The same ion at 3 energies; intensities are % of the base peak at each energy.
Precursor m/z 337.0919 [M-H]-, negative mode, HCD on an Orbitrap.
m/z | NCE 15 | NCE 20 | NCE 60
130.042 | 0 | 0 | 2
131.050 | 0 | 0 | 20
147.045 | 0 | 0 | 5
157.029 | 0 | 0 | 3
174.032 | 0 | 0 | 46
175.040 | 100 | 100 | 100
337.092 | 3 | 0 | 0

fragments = 175.040 C10H7O3-; 174.032 C10H6O3-; 131.050 C9H7O-
formula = C16H18O8
name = alpha-Hydrojuglone 4-glucoside
smiles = OCC1OC(Oc2ccc(O)c3cccc(O)c23)C(O)C(O)C1O
main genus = Juglans
